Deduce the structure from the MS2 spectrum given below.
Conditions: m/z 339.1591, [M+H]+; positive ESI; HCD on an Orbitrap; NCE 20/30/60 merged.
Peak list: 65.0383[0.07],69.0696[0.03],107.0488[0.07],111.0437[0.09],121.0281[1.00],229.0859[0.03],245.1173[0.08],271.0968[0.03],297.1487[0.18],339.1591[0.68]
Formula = C21H22O4
Smiles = C(=O)(C=Cc1cc(C(C)C(=C)C)c(O)cc1OC)c1ccc(O)cc1
Name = Licochalcone E
